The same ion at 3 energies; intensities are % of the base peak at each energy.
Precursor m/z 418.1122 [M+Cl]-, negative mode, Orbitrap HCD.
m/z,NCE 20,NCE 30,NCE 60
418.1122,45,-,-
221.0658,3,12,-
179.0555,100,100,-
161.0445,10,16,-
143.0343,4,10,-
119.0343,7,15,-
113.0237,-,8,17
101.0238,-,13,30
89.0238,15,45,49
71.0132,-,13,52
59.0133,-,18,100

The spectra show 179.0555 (C6H11O6-) as the strongest signal at low energy, with 59.0133 (C2H3O2-) taking its place at high energy.
fragments: 221.0658 C8H13O7-; 179.0555 C6H11O6-; 161.0445 C6H9O5-; 143.0343 C6H7O4-; 119.0343 C4H7O4-; 113.0237 C5H5O3-; 101.0238 C4H5O3-; 89.0238 C3H5O3-
formula: C14H25NO11
smiles: CC(=O)NC1C(O)OC(CO)C(OC2OC(CO)C(O)C(O)C2O)C1O
name: N-acetyllactosamine
